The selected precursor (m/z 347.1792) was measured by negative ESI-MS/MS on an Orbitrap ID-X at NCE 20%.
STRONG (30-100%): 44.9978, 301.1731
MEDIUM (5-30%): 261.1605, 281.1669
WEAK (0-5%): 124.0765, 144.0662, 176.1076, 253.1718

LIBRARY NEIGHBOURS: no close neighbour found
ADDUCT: [M+HCOO]-
FORMULA: C15H24F2N2O2
SMILES: CC(C)NC(=O)C1CCCC(NC(=O)C2C(C)C2(F)F)C1
